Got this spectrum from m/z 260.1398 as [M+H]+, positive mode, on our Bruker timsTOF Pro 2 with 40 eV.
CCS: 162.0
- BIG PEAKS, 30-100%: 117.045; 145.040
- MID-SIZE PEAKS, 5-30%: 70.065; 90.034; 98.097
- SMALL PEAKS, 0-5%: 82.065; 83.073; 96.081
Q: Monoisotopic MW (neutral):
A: 259.1321
Q: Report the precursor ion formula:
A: C14H18N3O2+
Q: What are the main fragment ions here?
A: 145.040 C8H5N2O+, 117.045 C7H5N2+, 98.097 C6H12N+, 96.081 C6H10N+, 83.073 C5H9N+, 82.065 C5H8N+, 70.065 C4H8N+
Q: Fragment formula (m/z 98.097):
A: C6H12N+
Q: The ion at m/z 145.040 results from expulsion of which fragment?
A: C6H13NO
Q: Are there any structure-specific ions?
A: 70.065 = pyrrolinium (proline/pyrrolidine immonium)
Q: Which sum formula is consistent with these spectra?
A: C14H17N3O2
Q: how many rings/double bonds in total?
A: 8
Q: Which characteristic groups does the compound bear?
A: ester, tertiary amine, pyridine, pyrrolidine, imidazole
Q: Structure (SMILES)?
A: CN1CCC(COC(=O)c2ccn3cncc3c2)C1
